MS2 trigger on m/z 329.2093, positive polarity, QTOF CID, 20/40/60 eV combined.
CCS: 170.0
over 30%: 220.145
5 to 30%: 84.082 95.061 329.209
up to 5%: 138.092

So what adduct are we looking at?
[M+H]+
Possible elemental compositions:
C9H26ClFN10 (+1.8 ppm), C17H24N6O (+2.6 ppm), C13H29FN2O6 (+3.2 ppm); 25 CHNOPSFCl formulas within 10 ppm
Give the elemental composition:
C17H24N6O
Report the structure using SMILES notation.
Cn1nccc1CCC(=O)N1CCCC1Cn1cc(C2CC2)nn1
